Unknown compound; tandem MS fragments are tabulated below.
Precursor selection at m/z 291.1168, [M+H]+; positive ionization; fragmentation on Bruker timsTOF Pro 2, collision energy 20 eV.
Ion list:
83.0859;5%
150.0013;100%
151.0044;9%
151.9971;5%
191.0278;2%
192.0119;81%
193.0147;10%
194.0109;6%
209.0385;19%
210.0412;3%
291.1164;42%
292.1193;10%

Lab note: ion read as [M+H]+, so M = 291.1168 - 1.0073 = 290.1095 Da.
Mass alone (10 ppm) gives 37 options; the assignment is C15H18N2O2S, error +2.2 ppm, RDBE 8.
Fragment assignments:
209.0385 C9H9N2O2S+, loss of C6H10
192.0119 C9H6NO2S+, loss of C6H13N
150.0013 C7H4NOS+, loss of C8H15NO
83.0859 C6H11+, loss of C9H8N2O2S
Everything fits N-(3,3-dimethylcyclobutyl)-5-methyl-3-(thiophen-2-yl)-1,2-oxazole-4-carboxamide, C15H18N2O2S, SMILES Cc1onc(-c2cccs2)c1C(=O)NC1CC(C)(C)C1.
